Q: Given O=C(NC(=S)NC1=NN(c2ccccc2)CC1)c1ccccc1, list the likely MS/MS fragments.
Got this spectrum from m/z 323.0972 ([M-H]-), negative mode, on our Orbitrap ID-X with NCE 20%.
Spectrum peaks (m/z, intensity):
strong (>30%): 120.0452 [C7H6NO-] 323.0972 [C17H15N4OS-]
medium (5-30%): 57.9753 [CNS-] 264.1141
weak (<5%): 41.9982 [CNO-] 145.0406 185.0829
